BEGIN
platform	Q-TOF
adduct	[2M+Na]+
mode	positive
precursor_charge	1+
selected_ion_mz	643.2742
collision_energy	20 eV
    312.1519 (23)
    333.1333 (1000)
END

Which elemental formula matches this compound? C17H18N4O2
Annotate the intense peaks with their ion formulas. 333.1333 C17H18N4NaO2+
